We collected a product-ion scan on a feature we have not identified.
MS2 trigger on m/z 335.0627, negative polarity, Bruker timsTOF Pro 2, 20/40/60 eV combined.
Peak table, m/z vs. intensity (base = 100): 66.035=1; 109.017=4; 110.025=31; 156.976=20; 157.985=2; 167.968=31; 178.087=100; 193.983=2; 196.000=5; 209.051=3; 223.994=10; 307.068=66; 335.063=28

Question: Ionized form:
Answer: [M-H]-
Question: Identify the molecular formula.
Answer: C16H17ClN2O2S
Question: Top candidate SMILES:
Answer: O=C1CCC2(C(=O)NC3CCCC3)Sc3ccc(Cl)cc3N12
